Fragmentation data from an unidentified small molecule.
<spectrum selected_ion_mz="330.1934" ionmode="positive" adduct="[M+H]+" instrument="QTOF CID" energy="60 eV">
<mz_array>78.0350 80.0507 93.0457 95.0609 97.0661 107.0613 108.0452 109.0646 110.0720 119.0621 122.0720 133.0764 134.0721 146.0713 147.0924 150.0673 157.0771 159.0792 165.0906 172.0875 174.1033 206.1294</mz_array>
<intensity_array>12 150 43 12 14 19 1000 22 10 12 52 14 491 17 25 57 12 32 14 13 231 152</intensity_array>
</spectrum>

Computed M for [M+H]+: 330.1934 - 1.0073 = 329.1861
10 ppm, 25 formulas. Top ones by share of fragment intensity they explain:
C14H24FN5O3 -0.6 ppm, 97%
C15H28N3O3P -2.1 ppm, 88%
C17H23N5O2 +2.9 ppm, 100%
C12H24ClN9 +5.5 ppm, 87%
Tied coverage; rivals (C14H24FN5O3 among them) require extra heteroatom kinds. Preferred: C17H23N5O2, +2.9 ppm, RDBE 9.
Product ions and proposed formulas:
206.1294 C11H16N3O+, loss of C6H8N2O
174.1033 C10H12N3+, loss of C7H12N2O2
134.0721 C7H8N3+, loss of C10H16N2O2
108.0452 C6H6NO+, loss of C11H18N4O
80.0507 C5H6N+, loss of C12H18N4O2
Proposed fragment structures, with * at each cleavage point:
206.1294 *CC1CC(OC)CN1c1cc(C)ncn1
174.1033 *CC1CC(*)CN1c1cc(C)ncn1
108.0452 *C(=O)c1c[nH]cc1C
80.0507 *c1c[nH]cc1C
The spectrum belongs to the C17H23N5O2 compound COC1CC(CNC(=O)c2c[nH]cc2C)N(c2cc(C)ncn2)C1.
